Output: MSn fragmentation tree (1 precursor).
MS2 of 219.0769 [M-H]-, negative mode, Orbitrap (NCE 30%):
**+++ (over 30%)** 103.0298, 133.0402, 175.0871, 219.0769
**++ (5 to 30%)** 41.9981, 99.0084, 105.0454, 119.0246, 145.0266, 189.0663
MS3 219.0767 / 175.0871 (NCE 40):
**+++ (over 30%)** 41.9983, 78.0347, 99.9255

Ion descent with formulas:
C11H11N2O3-, minus CO2 gives C10H11N2O-
Formula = C11H12N2O3
Smiles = O=C(O)C1CC(=O)N(Cc2cccnc2)C1
